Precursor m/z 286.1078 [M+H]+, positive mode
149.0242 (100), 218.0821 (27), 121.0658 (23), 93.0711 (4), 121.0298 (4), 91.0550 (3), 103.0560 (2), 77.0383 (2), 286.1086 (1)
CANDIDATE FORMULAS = C16H15NO4 (+1.5 ppm), C14H20FNS2 (-5.6 ppm), C8H20ClN5O2S (-7.4 ppm), C6H14ClF2N9 (-8.2 ppm), C16H16ClN3 (-9.7 ppm); 32 CHNOPSFCl formulas within 10 ppm
FORMULA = C16H15NO4
FRAGMENTS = 218.0821 C12H12NO3+; 149.0242 C8H5O3+; 121.0658 C8H9O+; 121.0298 C7H5O2+; 93.0711 C7H9+
SMILES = O=C(O)c1ccc(C(=O)N2CCCC2c2ccco2)cc1
INSTRUMENT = Bruker timsTOF Pro 2
COLLISION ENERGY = 20 eV
CCS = 235.0
